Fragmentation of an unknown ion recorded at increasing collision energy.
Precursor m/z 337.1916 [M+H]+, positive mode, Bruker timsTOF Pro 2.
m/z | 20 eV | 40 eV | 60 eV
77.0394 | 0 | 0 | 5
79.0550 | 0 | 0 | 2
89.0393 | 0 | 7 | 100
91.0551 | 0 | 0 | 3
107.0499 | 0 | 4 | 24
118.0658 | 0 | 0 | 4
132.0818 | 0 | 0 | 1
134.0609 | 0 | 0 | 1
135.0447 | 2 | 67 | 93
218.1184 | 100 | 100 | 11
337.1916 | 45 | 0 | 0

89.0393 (C7H5+) becomes the base peak at high energy, while 218.1184 (C13H16NO2+) holds that role at low energy.
Determine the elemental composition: C21H24N2O2
Structure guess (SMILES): O=C(c1cccc(CO)c1)N1CCCC1CN1CCc2ccccc21
What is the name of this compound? (3-{2-[(2,3-dihydro-1H-indol-1-yl)methyl]pyrrolidine-1-carbonyl}phenyl)methanol
